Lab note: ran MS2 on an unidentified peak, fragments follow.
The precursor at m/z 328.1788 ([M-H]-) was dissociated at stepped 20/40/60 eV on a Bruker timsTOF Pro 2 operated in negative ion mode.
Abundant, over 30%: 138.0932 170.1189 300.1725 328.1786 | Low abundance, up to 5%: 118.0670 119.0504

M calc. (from [M-H]-): 328.1788 + 1.0073 = 329.1861 Da
How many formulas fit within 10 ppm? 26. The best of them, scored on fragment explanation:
C14H24FN5O3 -0.7 ppm, 100%
C15H28N3O3P -2.3 ppm, 100%
C17H23N5O2 +2.7 ppm, 100%
C16H28ClN3O2 -2.8 ppm, 100%
C14H27N5O2S -7.5 ppm, 100%
Tied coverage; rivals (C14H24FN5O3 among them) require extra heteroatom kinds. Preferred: C17H23N5O2, +2.7 ppm, RDBE 9.
Product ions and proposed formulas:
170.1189 C9H16NO2-, loss of C8H6N4
138.0932 C8H12NO-, loss of C9H10N4O
119.0504 C8H7O-, loss of C9H15N5O
118.0670 C8H8N-, loss of C9H14N4O2
Interpreted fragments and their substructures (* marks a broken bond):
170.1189 *NC(=O)CC1CCC(OC)CC1
138.0932 *NC(=O)CC1CCC(*)CC1
The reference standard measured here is 2-(4-methoxycyclohexyl)-N-{[4-(1H-1,2,3,4-tetrazol-5-yl)phenyl]methyl}acetamide, C17H23N5O2, COC1CCC(CC(=O)NCc2ccc(-c3nnn[nH]3)cc2)CC1.
